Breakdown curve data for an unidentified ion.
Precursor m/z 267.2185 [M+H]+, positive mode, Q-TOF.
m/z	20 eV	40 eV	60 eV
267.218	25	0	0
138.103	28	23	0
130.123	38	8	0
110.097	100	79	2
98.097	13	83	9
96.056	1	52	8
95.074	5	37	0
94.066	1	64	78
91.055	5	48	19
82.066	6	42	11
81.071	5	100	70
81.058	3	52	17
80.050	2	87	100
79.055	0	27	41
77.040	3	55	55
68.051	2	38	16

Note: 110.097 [C7H12N+] is the top peak at low CE, replaced by 80.050 [C5H6N+] once the energy is high.
Fragments	138.103 C7H12N3+, 130.123 C7H16NO+, 110.097 C7H12N+, 98.097 C6H12N+, 96.056 C4H6N3+, 95.074 C6H9N+, 94.066 C6H8N+, 82.066 C5H8N+
Formula	C14H26N4O
Smiles	CCCn1cc(C(C)NC2CCCCC2OC)nn1
Name	rac-(1R,2R)-2-methoxy-N-[1-(1-propyl-1H-1,2,3-triazol-4-yl)ethyl]cyclohexan-1-amine
